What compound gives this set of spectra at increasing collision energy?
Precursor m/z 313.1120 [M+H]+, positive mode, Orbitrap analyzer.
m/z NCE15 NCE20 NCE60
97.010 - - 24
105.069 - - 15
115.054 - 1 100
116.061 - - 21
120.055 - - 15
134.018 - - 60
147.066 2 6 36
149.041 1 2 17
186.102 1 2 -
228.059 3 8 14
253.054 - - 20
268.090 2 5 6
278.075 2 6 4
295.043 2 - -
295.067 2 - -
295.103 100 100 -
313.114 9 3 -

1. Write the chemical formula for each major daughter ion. 253.054 C13H9N4S+, 149.041 C9H9S+, 147.066 C7H7N4+, 134.018 C8H6S+, 97.010 C5H5S+
2. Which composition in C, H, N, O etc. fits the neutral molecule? C16H16N4OS
3. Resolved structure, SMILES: OC(CNc1ncnc2ncccc12)(c1cccs1)C1CC1
